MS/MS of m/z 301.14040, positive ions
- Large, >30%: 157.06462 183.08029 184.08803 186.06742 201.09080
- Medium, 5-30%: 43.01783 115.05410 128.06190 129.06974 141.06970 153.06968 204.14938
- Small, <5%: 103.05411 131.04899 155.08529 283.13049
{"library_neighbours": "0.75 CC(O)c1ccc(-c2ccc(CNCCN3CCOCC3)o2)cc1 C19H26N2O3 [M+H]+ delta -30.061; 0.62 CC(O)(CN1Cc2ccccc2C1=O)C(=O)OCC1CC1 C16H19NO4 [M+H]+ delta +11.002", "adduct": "[M+H]+", "formula": "C14H16N6O2", "fragments": "201.09080 C13H13O2+, 186.06742 C12H10O2+, 157.06462 C11H9O+", "smiles": "CC(O)c1ccc(-c2ccc(CNn3nnnc3N)o2)cc1", "instrument": "Orbitrap ID-X, MSn scans merged into one pseudo-MS2", "collision_energy": "stepped or merged NCE 20/30/40/60"}
